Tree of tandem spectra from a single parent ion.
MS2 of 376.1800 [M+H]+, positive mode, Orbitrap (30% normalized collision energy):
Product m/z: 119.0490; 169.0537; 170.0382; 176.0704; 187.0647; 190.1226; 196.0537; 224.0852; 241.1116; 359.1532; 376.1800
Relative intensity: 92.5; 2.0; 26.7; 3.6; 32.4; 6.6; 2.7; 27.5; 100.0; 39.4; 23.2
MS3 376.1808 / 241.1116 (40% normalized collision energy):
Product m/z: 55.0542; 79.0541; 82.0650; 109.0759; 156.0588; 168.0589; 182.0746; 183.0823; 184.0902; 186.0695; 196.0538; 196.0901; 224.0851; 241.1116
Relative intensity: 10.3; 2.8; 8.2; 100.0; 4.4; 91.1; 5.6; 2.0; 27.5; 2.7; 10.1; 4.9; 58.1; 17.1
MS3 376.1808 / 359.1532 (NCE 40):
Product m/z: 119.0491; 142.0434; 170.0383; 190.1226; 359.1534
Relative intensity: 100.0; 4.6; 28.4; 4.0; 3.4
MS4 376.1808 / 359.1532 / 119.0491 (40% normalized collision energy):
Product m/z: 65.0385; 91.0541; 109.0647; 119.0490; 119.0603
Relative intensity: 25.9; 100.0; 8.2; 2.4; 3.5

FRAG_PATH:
C18H26N5O2S+, minus C8H9NO gives C10H17N4OS+
C18H26N5O2S+, minus H3N gives C18H23N4O2S+, minus C10H16N4OS gives C8H7O+
- What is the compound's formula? C18H25N5O2S
- Give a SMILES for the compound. CCn1c(SCC(N)=O)nnc1C(NC(=O)c1cccc(C)c1)C(C)C
